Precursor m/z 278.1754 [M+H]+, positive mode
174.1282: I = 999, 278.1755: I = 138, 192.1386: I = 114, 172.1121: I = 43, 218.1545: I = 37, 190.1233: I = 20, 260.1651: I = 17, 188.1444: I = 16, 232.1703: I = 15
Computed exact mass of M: 277.1678
Formula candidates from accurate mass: C16H23NO3 (+1.2 ppm), C9H23N7OS (-1.3 ppm), C13H24FNO4 (-2.9 ppm), C10H24N5O2P (+4.9 ppm); 8 CHNOPSFCl formulas within 10 ppm
What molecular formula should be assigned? C16H23NO3
Resolved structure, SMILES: COC(C)C(=O)N1CCC(c2ccccc2CO)CC1
Which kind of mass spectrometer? Bruker timsTOF Pro 2
Energy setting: 20 eV
Collision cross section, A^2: 168.6
